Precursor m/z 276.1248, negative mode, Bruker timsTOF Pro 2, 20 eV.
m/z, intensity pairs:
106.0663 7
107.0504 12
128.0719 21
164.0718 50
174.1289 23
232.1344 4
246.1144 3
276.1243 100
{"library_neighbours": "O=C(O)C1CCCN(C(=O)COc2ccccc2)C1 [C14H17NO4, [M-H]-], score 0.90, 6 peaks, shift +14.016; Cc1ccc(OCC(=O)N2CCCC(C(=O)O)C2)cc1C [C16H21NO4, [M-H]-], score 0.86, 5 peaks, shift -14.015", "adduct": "[M-H]-", "candidate_formulas": "C12H20FNO5 (-1.7 ppm), C15H19NO4 (+2.4 ppm), C10H20ClN5O2 (+5.5 ppm); 16 CHNOPSFCl formulas within 10 ppm", "formula": "C15H19NO4", "groups": "carboxylic acid, amide, benzene ring, pyrrolidine", "name": "3-methyl-1-[2-(4-methylphenoxy)acetyl]pyrrolidine-3-carboxylic acid", "smiles": "Cc1ccc(OCC(=O)N2CCC(C)(C(=O)O)C2)cc1"}
